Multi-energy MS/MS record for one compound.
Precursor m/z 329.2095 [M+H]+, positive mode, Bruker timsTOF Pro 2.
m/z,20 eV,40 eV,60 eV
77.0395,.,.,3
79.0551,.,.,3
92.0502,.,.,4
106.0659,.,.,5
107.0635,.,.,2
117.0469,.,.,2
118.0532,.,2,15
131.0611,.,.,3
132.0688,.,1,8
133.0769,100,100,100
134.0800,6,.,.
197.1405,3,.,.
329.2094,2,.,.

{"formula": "C17H24N6O", "smiles": "Cc1c(CNC2CCCCC2n2cc(CO)nn2)cc(C#N)n1C"}
